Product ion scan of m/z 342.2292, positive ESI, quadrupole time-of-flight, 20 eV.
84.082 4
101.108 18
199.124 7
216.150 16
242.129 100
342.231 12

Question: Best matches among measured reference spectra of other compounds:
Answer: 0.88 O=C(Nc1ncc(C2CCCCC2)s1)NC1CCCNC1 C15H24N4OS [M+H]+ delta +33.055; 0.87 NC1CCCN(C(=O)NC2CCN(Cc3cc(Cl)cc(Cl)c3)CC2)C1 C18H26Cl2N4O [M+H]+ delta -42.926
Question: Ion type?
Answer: [M+H]+
Question: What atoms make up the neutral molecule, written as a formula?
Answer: C19H27N5O
Question: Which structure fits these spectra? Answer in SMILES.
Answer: O=C(NCc1nccn1CCCc1ccccc1)NCC1CCCN1
